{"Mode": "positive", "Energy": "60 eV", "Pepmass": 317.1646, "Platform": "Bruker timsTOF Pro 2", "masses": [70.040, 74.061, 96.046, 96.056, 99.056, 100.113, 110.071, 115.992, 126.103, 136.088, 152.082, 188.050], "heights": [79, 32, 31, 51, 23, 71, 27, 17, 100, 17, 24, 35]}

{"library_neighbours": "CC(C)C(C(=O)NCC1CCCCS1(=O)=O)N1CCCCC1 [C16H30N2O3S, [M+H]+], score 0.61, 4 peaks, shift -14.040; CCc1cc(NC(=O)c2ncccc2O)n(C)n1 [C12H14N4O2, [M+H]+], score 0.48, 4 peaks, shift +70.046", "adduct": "[M+H]+", "formula": "C13H24N4O3S", "smiles": "C(C)(C)CNC(=O)C(C)S(=O)(=O)c1nc(C(C)(C)C)n[nH]1"}
